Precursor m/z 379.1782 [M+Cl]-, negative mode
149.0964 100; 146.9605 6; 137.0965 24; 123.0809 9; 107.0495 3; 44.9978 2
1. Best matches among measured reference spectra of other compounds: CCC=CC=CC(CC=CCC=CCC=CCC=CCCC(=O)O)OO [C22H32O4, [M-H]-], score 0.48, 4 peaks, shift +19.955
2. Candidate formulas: C14H29N6O2P (-0.5 ppm), C20H28N2O3 (-3.5 ppm), C12H30ClFN6O2 (-4.3 ppm); 15 CHNOPSFCl formulas within 5 ppm
3. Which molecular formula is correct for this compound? C20H28N2O3
4. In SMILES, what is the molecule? O(CC(=O)NN=C1CC(=O)CC(C)(C)C1)c1cc(C)ccc1C(C)C
5. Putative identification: N'-[(1Z)-3,3-dimethyl-5-oxocyclohexylidene]-2-[5-methyl-2-(propan-2-yl)phenoxy]acetohydrazide
6. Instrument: Orbitrap ID-X
7. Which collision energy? 60% (normalized)
